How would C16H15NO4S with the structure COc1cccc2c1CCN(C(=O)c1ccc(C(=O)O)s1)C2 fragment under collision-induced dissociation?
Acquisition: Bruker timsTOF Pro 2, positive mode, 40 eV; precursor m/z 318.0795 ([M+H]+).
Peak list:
82.994 [3]
105.070 [2]
110.990 [19]
135.081 [7]
154.980 [100]
156.977 [6]
175.063 [2]
